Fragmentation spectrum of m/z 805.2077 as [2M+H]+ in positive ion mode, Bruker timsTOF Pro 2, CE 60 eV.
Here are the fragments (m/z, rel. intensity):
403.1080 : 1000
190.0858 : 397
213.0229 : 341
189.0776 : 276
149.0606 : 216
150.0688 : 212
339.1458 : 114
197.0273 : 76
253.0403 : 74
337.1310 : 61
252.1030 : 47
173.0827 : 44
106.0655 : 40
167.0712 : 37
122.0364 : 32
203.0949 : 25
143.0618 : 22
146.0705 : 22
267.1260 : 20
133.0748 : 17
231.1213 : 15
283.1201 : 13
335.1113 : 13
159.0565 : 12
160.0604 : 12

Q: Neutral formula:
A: C18H18N4O5S
Q: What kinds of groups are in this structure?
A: aniline nitrogen, sulfonamide, benzene ring
Q: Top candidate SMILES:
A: Cc1c(NS(=O)(=O)c2ccc3c(c2)OCCCO3)cccc1-n1cn[nH]c1=O
